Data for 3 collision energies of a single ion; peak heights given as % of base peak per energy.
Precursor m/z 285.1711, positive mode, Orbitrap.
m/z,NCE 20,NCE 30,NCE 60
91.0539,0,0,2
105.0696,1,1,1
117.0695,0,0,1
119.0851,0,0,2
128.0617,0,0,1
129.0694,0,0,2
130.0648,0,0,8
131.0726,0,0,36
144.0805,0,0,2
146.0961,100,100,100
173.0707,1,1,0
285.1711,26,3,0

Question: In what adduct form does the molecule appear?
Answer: [M+H]+
Question: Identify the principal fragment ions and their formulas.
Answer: 146.0961 C10H12N+, 131.0726 C9H9N+
Question: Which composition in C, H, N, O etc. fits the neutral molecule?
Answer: C16H20N4O
Question: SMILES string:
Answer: Cc1ccc2c(c1)N(Cc1nnc3n1CCOCC3)CC2
